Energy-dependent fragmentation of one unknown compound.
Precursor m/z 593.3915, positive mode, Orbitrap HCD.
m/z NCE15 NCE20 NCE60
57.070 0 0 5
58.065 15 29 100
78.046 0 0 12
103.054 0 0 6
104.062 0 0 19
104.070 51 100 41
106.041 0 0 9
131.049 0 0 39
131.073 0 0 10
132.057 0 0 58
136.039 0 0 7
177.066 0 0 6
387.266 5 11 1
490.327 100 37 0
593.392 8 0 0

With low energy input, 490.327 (C27H44N3O5+) is the prominent product ion; with high energy input, 58.065 (C3H8N+) is.
Adduct: [M+H]+
Fragments: 490.327 C27H44N3O5+, 387.266 C23H35N2O3+, 104.070 C4H10NO2+, 78.046 C6H6+, 58.065 C3H8N+
Formula: C31H52N4O7
Smiles: CCCCCCCCCCCCCC(=O)NC(COC(=O)CN(C)C)C(OC(=O)CN(C)C)c1ccc([N+](=O)[O-])cc1
